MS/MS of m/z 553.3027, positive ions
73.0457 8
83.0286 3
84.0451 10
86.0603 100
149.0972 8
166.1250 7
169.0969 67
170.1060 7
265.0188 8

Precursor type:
[2M+H]+
Top-ranked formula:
C15H20N2O3
Product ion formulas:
170.1060 C8H14N2O2+, 169.0969 C8H13N2O2+, 149.0972 C10H13O+, 86.0603 C4H8NO+, 84.0451 C4H6NO+
What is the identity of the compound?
N-[1-(2-methylphenoxy)propan-2-yl]-5-oxopyrrolidine-2-carboxamide
Elucidated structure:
Cc1ccccc1OCC(C)NC(=O)C1CCC(=O)N1
MS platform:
Bruker timsTOF Pro 2
Which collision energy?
60 eV
CCS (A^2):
225.7
